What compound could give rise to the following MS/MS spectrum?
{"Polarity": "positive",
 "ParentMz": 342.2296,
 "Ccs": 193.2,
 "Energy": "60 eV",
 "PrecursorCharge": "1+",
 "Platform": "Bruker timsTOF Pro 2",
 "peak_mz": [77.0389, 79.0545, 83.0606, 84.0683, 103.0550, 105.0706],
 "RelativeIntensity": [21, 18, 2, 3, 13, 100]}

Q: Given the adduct [M+H]+, what is the neutral mass? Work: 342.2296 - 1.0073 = 341.2223 Da.
Candidates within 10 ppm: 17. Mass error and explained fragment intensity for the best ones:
C16H28FN5O2 -1.1 ppm, 100%
C19H27N5O +2.2 ppm, 100%
C17H32N3O2P -2.6 ppm, 100%
C18H32ClN3O -3.1 ppm, 92%
C16H31N5OS -7.6 ppm, 100%
Equal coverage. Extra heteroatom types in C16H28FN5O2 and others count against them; C19H27N5O stands (+2.2 ppm, RDBE 9).
Reading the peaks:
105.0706 C8H9+, loss of C11H19N5O
103.0550 C8H7+, loss of C11H21N5O
84.0683 C4H8N2+, loss of C15H20N3O
79.0545 C6H7+, loss of C13H21N5O
77.0389 C6H5+, loss of C13H23N5O; phenyl
Substructures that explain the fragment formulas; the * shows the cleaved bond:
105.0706 *Cc1ccccc1C
103.0550 *Cc1ccccc1C
84.0683 *N1CCN(*)CC1
79.0545 *c1ccccc1*
Spectrum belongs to 1-(1-tert-butyl-1H-1,2,4-triazole-3-carbonyl)-4-[(2-methylphenyl)methyl]piperazine (C19H27N5O); structure given as Cc1ccccc1CN1CCN(C(=O)c2ncn(C(C)(C)C)n2)CC1.
